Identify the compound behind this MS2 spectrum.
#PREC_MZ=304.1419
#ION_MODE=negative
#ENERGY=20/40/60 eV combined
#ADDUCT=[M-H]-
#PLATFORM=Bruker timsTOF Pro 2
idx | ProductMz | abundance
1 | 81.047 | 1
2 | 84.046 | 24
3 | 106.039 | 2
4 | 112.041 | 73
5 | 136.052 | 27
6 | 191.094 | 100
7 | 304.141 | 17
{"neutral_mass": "305.1488", "precursor_ion": "C14H18N5O3-", "formula": "C14H19N5O3", "rdbe": "8", "smiles": "c1n[nH]c(C)c1C(=O)N1CC(N2CC(C(=O)NC)CC2=O)C1"}
